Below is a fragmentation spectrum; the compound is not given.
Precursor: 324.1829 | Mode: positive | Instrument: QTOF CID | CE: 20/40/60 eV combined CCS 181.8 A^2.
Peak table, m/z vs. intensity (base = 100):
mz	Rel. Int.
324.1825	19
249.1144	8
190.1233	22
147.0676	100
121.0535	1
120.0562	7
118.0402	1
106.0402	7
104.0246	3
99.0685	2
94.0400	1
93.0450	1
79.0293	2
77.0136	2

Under [M+H]+, neutral M equals 324.1829 - 1.0073 = 323.1756 Da.
21 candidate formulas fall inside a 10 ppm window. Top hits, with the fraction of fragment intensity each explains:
C15H22FN5O2 -0.4 ppm, 100%
C16H26N3O2P -2.0 ppm, 100%
C17H26ClN3O -2.5 ppm, 100%
C18H21N5O +3.1 ppm, 100%
C15H25N5OS -7.3 ppm, 95%
Equal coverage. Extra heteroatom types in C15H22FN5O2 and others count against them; C18H21N5O stands (+3.1 ppm, RDBE 11).
Interpretation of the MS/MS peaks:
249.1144 C15H13N4+, loss of C3H9NO
190.1233 C12H16NO+, loss of C6H6N4
147.0676 C7H7N4+, loss of C11H15NO
120.0562 C6H6N3+, loss of C12H16N2O
106.0402 C5H4N3+, loss of C13H18N2O
Output: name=5-[methyl({[(2S,3S)-4-methyl-3-phenylmorpholin-2-yl]methyl})amino]pyrazine-2-carbonitrile; formula=C18H21N5O; smiles=CN(CC1OCCN(C)C1c1ccccc1)c1cnc(C#N)cn1
